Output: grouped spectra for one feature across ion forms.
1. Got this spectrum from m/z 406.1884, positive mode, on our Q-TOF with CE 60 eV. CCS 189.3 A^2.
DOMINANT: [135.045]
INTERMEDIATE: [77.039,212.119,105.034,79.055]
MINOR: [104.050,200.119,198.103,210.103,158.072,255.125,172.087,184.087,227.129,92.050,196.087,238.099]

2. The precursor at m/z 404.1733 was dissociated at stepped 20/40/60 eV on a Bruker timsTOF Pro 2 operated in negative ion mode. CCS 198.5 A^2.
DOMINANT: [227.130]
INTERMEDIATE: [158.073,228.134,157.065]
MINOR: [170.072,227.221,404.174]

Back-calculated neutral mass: 405.1811 from 406.1884 as [M+H]+; 405.1806 from 404.1733 as [M-H]-.
Q: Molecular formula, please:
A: C22H23N5O3
Q: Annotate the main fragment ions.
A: from the [M-H]- precursor, 227.130 C13H15N4-, 170.072 C10H8N3-, 158.073 C9H8N3-
Q: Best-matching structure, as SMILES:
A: c12cc(CNC(=O)N3CCCC(c4n[nH]c(-c5ccccc5)n4)C3)ccc1OCO2
